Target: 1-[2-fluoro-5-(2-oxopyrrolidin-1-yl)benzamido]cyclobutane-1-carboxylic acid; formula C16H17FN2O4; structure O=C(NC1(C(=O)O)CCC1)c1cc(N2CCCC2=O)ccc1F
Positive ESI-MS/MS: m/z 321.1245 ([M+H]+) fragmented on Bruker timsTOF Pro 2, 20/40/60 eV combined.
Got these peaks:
x 206.062; intensity 1000; label C11H9FNO2+ | x 275.120; intensity 210; label C15H16FN2O2+ | x 178.067; intensity 190; label C10H9FNO+ | x 150.036; intensity 115; label C8H5FNO+ | x 122.041; intensity 43; label C7H5FN+ | x 135.049; intensity 30; label C8H6FN+
x 130.066; intensity 25 | x 109.046; intensity 24; label C7H6F+
Ion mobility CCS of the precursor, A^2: 173.4
